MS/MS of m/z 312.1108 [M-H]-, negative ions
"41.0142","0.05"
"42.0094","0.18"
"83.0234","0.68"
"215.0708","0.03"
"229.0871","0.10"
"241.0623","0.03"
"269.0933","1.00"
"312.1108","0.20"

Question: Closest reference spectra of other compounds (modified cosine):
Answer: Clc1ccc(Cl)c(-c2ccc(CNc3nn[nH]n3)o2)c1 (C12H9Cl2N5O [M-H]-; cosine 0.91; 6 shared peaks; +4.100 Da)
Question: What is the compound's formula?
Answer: C15H15N5O3
Question: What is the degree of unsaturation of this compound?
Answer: 11
Question: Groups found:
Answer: ester; benzene ring; furan
Question: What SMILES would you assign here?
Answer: CCOC(=O)c1ccc(-c2ccc(CNc3nn[nH]n3)o2)cc1
Question: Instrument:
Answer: Orbitrap ID-X
Question: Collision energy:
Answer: 30% (normalized)
